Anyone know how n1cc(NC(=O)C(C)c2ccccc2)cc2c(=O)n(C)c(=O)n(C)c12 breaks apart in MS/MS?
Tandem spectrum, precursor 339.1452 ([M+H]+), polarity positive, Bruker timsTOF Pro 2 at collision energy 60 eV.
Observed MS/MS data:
207.0877 190
192.0651 115
176.0460 143
150.0666 431
148.0508 99
135.0434 138
123.0553 175
122.0717 487
122.0480 160
105.0704 999
103.0547 205
95.0605 342
94.0523 188
93.0450 515
79.0542 221
77.0387 226
Ion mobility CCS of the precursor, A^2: 185.4
